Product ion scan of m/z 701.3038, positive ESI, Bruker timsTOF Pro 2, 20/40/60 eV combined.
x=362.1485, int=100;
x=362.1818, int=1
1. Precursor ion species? [2M+Na]+
2. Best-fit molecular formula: C19H21N3O3
3. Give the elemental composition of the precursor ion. C38H42N6NaO6+
4. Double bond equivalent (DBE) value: 11
